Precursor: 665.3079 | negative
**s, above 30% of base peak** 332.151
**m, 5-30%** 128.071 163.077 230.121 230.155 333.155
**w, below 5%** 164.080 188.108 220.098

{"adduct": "[2M-H]-", "formula": "C18H23NO5", "fragments": "332.151 C18H22NO5-, 163.077 C10H11O2-, 128.071 C6H10NO2-", "smiles": "CC1(C)Cc2cccc(OCC(=O)N3CCCC(C(=O)O)C3)c2O1", "instrument": "Bruker timsTOF Pro 2", "collision_energy": "stepped 20/40/60 eV", "ccs": "252.1"}
